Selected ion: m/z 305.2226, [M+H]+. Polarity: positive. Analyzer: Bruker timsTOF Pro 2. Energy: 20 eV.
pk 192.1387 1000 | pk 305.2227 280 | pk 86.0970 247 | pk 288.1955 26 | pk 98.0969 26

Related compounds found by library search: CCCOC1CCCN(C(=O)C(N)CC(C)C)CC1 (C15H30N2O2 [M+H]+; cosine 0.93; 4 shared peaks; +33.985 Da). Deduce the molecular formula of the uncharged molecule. C18H28N2O2. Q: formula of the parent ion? C18H29N2O2+. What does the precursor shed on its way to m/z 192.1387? C6H11NO. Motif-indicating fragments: 86.0970 = leucine/isoleucine immonium. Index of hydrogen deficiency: 6. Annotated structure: CC(C)CC(N)C(=O)N1CCC(COc2ccccc2)CC1. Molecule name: (2S)-2-amino-4-methyl-1-[4-(phenoxymethyl)piperidin-1-yl]pentan-1-one.
